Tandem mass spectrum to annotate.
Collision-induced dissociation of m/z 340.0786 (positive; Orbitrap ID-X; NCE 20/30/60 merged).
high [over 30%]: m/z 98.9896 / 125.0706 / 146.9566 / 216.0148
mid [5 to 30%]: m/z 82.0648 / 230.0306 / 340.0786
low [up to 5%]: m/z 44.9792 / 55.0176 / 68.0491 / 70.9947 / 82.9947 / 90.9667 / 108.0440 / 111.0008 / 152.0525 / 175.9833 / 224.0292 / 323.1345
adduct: [M+H]+
formula: C14H17N3O3S2
smiles: Cc1cc(C)nc(OC2CCN(S(=O)(=O)c3cccs3)C2)n1
